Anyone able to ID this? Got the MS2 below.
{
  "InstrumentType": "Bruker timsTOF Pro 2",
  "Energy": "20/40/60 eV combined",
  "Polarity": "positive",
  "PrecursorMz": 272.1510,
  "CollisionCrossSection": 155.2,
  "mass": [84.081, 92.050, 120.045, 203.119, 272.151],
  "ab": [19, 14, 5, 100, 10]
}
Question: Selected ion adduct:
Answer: [M+H]+
Question: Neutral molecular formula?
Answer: C14H17N5O
Question: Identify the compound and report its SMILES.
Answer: O=C(Cc1cccnc1)N1CCCC1Cn1ccnn1
